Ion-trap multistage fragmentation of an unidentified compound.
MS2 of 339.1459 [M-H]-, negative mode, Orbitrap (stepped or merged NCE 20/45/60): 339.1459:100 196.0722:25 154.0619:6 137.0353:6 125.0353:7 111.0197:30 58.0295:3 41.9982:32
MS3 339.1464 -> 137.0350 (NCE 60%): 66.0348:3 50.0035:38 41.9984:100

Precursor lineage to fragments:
C18H19N4O3- -(C12H14N2O)-> C6H5N2O2-
{"formula": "C18H20N4O3", "smiles": "C(Cc1c[nH]c2ccc(C)cc12)C(=O)N1CCN2C(=O)NC(=O)C2C1"}
